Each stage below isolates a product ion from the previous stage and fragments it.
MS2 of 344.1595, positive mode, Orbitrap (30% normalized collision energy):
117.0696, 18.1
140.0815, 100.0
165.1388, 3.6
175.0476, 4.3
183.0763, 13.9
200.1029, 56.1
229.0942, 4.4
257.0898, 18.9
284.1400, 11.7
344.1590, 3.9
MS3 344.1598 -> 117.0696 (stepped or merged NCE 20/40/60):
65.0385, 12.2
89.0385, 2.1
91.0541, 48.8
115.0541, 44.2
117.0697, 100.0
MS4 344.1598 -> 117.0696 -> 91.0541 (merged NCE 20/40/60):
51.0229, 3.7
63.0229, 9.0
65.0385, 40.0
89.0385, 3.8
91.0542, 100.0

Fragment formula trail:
C18H22N3O4+ -(C9H13N3O4)-> C9H9+ -(C2H2)-> C7H7+
{"adduct": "[M+H]+", "formula": "C18H21N3O4", "smiles": "COC(=O)C(Cc1c[nH]n(C)c1=O)NC(=O)C1Cc2ccccc2C1"}
